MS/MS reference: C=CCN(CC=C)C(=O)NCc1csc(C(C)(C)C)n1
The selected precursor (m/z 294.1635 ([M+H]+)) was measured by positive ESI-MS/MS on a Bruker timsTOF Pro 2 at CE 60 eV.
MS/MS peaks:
strong (>30%): 98.0069 [C4H4NS+]
medium (5-30%): 70.9963 77.0397 [C6H5+] 79.0557 [C6H7+] 84.0454 [C4H6NO+] 112.0223 154.0693 [C8H12NS+]
weak (<5%): 81.0713 [C6H9+]
Collision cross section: 170.0
